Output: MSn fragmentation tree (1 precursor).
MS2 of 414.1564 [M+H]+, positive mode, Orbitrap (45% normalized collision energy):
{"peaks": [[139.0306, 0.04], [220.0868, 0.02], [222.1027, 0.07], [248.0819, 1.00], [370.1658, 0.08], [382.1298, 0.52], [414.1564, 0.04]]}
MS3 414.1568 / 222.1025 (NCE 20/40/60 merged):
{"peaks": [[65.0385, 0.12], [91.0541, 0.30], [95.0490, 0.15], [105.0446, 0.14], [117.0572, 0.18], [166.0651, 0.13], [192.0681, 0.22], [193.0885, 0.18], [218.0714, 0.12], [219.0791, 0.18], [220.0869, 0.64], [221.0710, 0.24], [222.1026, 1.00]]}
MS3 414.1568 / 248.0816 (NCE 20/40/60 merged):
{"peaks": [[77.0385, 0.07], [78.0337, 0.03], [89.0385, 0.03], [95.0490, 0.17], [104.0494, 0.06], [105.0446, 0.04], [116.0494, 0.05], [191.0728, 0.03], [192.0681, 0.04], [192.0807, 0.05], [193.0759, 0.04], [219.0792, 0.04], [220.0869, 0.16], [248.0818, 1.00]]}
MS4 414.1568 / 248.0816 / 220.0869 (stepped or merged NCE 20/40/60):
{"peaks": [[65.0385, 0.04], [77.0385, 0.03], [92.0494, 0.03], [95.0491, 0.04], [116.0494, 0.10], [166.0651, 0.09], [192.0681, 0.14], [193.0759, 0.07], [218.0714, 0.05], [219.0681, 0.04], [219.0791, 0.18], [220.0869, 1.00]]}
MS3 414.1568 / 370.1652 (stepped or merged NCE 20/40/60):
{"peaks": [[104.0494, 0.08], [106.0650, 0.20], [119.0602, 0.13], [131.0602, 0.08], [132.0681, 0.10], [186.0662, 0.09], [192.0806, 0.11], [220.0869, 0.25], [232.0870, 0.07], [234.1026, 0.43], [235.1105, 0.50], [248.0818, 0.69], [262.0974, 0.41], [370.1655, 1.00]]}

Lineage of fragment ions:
C23H20N5O3+, minus C9H8N2O3 gives C14H12N3+
C23H20N5O3+, minus C8H10N2O2 gives C15H10N3O+, minus CO gives C14H10N3+
C23H20N5O3+, minus CO2 gives C22H20N5O+
1. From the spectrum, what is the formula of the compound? C23H19N5O3
2. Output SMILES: COC(=O)Nc1ccc(NC(=O)c2cn(-c3ccccc3)nc2-c2cccnc2)cc1
